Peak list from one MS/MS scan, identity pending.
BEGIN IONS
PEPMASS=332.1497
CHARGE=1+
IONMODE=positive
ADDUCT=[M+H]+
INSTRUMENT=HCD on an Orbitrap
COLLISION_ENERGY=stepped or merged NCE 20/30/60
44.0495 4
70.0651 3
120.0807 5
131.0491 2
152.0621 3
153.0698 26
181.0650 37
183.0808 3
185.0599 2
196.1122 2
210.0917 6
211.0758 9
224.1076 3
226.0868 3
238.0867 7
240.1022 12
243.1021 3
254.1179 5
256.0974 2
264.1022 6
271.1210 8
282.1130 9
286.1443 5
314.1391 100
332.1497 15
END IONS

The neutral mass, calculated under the [M+H]+ assumption, is 332.1497 - 1.0073 = 331.1424 Da.
Mass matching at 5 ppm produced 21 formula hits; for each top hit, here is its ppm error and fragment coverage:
C10H23ClFN5O4 +0.5 ppm, 77%
C11H21N7O3S -0.7 ppm, 65%
C9H23FN5O5P +1.0 ppm, 84%
C18H21NO5 +1.4 ppm, 92%
best_formula=C18H21NO5 ppm_error=+1.4 rdbe=9
The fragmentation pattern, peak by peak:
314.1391 C18H20NO4+, loss of water (H2O)
282.1130 C17H16NO3+, loss of CH6O2
271.1210 C16H17NO3+, loss of C2H5O2
264.1022 C17H14NO2+, loss of CH8O3
240.1022 C15H14NO2+, loss of C3H8O3
238.0867 C15H12NO2+, loss of C3H10O3
211.0758 C14H11O2+, loss of C4H11NO3
210.0917 C14H12NO+, loss of C4H10O4
181.0650 C13H9O+, loss of C5H13NO4
NP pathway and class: Alkaloids; Tyrosine alkaloids; Amarylidaceae alkaloids
So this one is Tazettine, C18H21NO5, with SMILES c12cc3c(cc1C14C=CC(OC)CC1N(C)CC4(O)OC2)OCO3.
